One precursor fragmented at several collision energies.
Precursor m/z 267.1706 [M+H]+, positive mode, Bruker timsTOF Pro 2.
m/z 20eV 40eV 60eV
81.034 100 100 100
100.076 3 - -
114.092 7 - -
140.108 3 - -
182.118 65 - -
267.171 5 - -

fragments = 182.118 C10H16NO2+; 81.034 C5H5O+
formula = C14H22N2O3
smiles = CC(C)NC(=O)N(Cc1ccco1)CC1CCCO1
